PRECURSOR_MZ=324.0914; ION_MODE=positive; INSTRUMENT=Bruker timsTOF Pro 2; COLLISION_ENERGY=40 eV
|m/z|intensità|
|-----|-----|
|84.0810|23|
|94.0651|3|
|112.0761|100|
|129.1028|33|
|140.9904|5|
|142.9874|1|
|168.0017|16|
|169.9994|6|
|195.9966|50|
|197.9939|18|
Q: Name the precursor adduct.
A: [M+H]+
Q: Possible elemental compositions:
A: C15H15ClFN3O2 (+1.4 ppm), C11H16F2N3O4P (-1.6 ppm), C11H8F3N9 (-4.2 ppm), C13H11F6N3 (-4.9 ppm); 63 CHNOPSFCl formulas within 10 ppm
Q: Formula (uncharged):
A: C15H15ClFN3O2
Q: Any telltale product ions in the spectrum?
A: 84.0810 = tetrahydropyridinium (piperidine type)
Q: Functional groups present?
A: amide; benzene ring; indole; piperidine; aryl fluoride; aryl chloride
Q: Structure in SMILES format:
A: NC(=O)C1CCN(C(=O)c2[nH]c3ccc(F)cc3c2Cl)CC1
